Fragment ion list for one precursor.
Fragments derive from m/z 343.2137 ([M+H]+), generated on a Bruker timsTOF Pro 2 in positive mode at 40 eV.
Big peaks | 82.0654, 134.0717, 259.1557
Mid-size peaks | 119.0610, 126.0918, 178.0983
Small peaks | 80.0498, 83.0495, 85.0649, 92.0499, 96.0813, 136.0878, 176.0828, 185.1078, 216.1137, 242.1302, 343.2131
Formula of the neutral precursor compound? C19H26N4O2
Please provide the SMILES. Cc1cccc(-c2noc(CC3CCN(C(=O)CC(C)C)CC3)n2)n1
Name: 3-methyl-1-(4-{[3-(6-methylpyridin-2-yl)-1,2,4-oxadiazol-5-yl]methyl}piperidin-1-yl)butan-1-one
